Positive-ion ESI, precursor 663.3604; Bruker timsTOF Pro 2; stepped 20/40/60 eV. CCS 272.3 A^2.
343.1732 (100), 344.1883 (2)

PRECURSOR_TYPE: [2M+Na]+. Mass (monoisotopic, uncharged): 320.1848. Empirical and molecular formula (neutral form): C16H24N4O3. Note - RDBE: 7.
